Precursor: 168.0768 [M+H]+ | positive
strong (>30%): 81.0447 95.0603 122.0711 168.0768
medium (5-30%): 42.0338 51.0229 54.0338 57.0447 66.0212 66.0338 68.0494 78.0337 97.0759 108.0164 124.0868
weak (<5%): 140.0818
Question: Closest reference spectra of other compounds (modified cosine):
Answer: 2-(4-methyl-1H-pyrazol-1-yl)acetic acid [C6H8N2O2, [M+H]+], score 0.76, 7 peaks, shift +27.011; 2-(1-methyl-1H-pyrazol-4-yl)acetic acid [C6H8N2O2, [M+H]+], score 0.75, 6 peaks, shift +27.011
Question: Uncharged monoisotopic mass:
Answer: 167.0695
Question: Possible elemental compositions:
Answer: C7H9N3O2 (+0.3 ppm)
Question: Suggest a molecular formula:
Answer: C7H9N3O2
Question: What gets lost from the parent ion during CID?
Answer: CO (carbon monoxide) to 140.0818; CO2 (carbon dioxide) to 124.0868; CH2O2 (formic acid (or H2O + CO)) to 122.0711
Question: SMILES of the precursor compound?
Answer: CNc1nc(C)cc(C(=O)O)n1
Question: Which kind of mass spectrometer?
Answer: Orbitrap ID-X, MSn scans merged into one pseudo-MS2
Question: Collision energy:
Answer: NCE 20/30/40/60 merged
